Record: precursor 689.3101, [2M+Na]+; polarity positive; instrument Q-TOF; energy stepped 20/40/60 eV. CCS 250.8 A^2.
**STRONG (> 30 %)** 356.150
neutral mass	333.1601
formula	C16H20FN5O2
